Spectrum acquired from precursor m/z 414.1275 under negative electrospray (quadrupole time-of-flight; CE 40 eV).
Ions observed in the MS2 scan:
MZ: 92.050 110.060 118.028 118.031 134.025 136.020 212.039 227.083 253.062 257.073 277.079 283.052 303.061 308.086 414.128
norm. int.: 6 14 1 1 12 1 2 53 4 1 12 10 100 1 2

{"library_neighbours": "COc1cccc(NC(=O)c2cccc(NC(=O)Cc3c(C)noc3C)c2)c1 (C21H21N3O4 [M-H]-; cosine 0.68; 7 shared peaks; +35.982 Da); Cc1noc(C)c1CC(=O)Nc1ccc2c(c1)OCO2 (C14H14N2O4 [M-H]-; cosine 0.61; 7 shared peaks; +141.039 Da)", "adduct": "[M-H]-", "neutral_mass": "415.1344", "formula": "C21H19F2N3O4", "precursor_ion": "C21H18F2N3O4-", "fragments": "227.083 C13H11N2O2-, 134.025 C7H4NO2-, 110.060 C6H8NO-", "smiles": "Cc1noc(C)c1CC(=O)Nc1cccc(C(=O)Nc2cccc(OC(F)F)c2)c1"}
